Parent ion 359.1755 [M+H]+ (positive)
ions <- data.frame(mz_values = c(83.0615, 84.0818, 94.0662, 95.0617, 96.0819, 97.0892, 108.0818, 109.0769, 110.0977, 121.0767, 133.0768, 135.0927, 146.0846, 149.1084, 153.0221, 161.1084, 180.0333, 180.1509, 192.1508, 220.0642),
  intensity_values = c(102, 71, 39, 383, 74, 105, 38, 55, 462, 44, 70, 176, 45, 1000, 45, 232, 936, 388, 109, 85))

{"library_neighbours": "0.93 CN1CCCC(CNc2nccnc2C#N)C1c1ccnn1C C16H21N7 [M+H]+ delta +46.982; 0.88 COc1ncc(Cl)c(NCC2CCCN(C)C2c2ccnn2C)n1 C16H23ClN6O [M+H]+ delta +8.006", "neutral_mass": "358.1673", "formula": "C18H23ClN6", "groups": "tertiary amine, nitrile, pyridine, piperidine, pyrazole, aryl chloride", "smiles": "Cc1c(Cl)cnc(NCC2CCCN(C)C2c2ccnn2C)c1C#N", "instrument": "Bruker timsTOF Pro 2", "collision_energy": "40 eV", "ccs": "187.2"}
